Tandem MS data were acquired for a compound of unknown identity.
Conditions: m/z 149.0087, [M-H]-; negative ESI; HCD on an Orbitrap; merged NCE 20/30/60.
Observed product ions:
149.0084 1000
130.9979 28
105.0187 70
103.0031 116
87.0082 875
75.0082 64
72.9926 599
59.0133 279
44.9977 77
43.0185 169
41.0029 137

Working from [M-H]-: M = 149.0087 + 1.0073 = 150.0160 Da.
The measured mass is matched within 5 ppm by C4H6O6 alone (-3.1 ppm, RDBE 2).
The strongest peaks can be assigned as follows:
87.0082 C3H3O3-, loss of CH2O3
72.9926 C2HO3-, loss of C2H4O3
59.0133 C2H3O2-, loss of C2H2O4; acetate or sugar cross-ring ion
43.0185 C2H3O-, loss of C2H2O5
41.0029 C2HO-, loss of C2H4O5
Confirmed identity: Tartaric acid, C4H6O6, O=C(O)C(O)C(O)C(=O)O
To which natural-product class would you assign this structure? Fatty acids; Fatty Acids and Conjugates; Hydroxy fatty acids
Organisms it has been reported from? Punica granatum, Vitis vinifera, Tamarindus indica, Phaseolus vulgaris, among others
